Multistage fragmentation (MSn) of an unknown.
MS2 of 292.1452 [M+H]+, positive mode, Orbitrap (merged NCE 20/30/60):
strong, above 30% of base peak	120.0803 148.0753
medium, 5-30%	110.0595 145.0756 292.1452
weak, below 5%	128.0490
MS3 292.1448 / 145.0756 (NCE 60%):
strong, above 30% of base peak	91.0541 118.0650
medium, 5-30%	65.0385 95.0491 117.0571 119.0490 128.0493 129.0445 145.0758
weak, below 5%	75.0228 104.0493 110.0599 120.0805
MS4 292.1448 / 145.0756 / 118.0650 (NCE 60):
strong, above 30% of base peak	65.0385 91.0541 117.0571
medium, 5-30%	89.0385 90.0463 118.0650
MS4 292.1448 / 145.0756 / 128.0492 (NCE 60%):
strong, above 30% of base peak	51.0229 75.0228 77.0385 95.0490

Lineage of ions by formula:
C18H18N3O+, minus C9H9NO gives C9H9N2+, minus CHN gives C8H8N+
C18H18N3O+, minus C9H9NO gives C9H9N2+, minus H3N gives C9H6N+
Question: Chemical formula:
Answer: C18H17N3O
Question: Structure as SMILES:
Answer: O=C(CCCc1ccccn1)Nc1cnc2ccccc2c1
